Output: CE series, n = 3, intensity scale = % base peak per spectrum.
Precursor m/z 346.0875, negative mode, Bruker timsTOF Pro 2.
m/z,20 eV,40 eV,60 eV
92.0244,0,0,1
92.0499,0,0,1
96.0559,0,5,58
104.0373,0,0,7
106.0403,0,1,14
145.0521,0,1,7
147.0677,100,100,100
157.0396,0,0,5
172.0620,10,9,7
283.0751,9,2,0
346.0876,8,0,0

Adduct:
[M-H]-
Top-ranked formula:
C16H15ClFN5O
Propose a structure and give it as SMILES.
Cc1cc2nccc(NC(=O)NC(C)c3c(F)cccc3Cl)n2n1
Exam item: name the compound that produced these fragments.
1-[1-(2-chloro-6-fluorophenyl)ethyl]-3-{2-methylpyrazolo[1,5-a]pyrimidin-7-yl}urea
